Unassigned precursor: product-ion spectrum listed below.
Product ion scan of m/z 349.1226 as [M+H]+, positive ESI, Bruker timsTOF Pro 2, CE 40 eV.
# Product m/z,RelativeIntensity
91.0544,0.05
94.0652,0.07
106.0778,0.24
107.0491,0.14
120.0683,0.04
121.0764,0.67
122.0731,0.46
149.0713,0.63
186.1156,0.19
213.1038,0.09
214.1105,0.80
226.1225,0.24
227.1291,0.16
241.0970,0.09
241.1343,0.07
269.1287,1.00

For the [M+H]+ case the neutral comes to 349.1226 - 1.0073 = 348.1153 Da.
Mass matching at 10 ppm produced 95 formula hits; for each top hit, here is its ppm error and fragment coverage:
C16H18FN4O2P +0.5 ppm, 100%
C12H15F3N6O3 -1.3 ppm, 100%
C15H14F2N6O2 +2.0 ppm, 100%
C17H20N2O4S +2.7 ppm, 100%
C15H17FN6OS -4.4 ppm, 100%
C17H20N2O4S and C12H15F3N6O3 explain the fragments about equally well. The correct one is C17H20N2O4S (+2.7 ppm, RDBE 9).
Given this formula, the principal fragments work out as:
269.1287 C16H17N2O2+, loss of CH4O2S
186.1156 C12H14N2+, loss of C5H7O4S
149.0713 C8H9N2O+, loss of C9H12O3S
122.0731 C8H10O+, loss of C9H11N2O3S
121.0764 C7H9N2+, loss of C10H12O4S
107.0491 C7H7O+, loss of C10H14N2O3S
106.0778 C8H10+, loss of C9H11N2O4S
Which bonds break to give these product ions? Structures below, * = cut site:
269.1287 *C(C)C(=O)Nc1ccc(Oc2ccc(C)c(C)c2)nc1
149.0713 *c1ccc(NC(=O)C(*)C)cn1
122.0731 *Oc1ccc(C)c(C)c1
106.0778 *c1ccc(C)c(C)c1
Structure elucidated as c1(Oc2ccc(C)c(C)c2)ccc(NC(=O)C(C)S(C)(=O)=O)cn1; its formula is C17H20N2O4S.
